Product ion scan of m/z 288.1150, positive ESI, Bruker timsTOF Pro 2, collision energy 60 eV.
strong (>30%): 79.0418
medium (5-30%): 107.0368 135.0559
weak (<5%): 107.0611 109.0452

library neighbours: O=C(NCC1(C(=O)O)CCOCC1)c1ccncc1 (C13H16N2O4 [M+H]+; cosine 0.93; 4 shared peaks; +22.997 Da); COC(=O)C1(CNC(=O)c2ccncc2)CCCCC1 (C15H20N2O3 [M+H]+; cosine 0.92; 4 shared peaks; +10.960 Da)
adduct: [M+H]+
formula: C15H14FN3O2
smiles: c1ccc(F)cc1CNC(=O)CNC(=O)c1ccncc1
